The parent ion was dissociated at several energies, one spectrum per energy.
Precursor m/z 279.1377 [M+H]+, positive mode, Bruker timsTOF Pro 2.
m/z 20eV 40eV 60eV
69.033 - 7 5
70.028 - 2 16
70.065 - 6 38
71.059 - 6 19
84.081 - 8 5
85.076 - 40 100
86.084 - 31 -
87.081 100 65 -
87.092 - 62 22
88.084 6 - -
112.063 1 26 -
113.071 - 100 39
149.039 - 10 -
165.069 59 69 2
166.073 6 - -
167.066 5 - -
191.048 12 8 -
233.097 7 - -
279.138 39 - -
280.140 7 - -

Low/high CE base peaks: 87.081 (C5H11O+) / 85.076 (C4H9N2+).
{"fragments": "191.048 C6H11N2O3S+, 165.069 C5H13N2O2S+, 113.071 C5H9N2O+, 112.063 C5H8N2O+, 87.092 C4H11N2+, 87.081 C5H11O+, 86.084 C4H10N2+, 85.076 C4H9N2+", "formula": "C11H22N2O4S", "smiles": "CCOC(CC)C(=O)N1CCN(S(C)(=O)=O)CC1"}
